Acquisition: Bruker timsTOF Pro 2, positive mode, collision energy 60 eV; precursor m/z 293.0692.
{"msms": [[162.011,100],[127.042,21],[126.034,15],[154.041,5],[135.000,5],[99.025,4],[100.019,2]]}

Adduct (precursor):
[M+H]+
Neutral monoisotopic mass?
292.0615
What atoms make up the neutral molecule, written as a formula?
C14H13ClN2O3
For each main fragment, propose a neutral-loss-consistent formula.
162.011 C9H5ClN+; 127.042 C9H5N+; 126.034 C9H4N+
Translate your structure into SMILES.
CC(CNC(=O)c1ccc2ccc(Cl)cc2n1)C(=O)O
